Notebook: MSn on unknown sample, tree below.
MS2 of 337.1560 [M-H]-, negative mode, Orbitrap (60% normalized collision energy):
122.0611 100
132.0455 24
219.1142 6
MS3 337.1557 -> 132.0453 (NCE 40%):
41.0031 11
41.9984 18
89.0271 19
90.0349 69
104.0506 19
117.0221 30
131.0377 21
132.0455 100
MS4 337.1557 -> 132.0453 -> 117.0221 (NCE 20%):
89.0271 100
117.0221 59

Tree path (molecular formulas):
C20H21N2O3- -(C12H15NO2)-> C8H6NO- -(CH3)-> C7H3NO-
Candidate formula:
C20H22N2O3
Suggested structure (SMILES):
Cc1ccc(NC(=O)C2CCCN2C(=O)Cc2ccccc2)c(O)c1
